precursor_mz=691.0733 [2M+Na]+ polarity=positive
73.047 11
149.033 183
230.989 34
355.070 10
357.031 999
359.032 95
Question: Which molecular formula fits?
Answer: C15H11FN2O4S
Question: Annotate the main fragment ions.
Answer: 357.031 C15H11FN2NaO4S+
Question: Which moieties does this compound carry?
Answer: carboxylic acid, amide, benzene ring, thiophene, aryl fluoride
Question: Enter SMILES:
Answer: Cc1ocnc1C(=O)NCc1c(C(=O)O)sc2cccc(F)c12
Question: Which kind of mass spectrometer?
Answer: Bruker timsTOF Pro 2
Question: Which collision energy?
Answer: 40 eV
Question: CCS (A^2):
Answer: 241.2
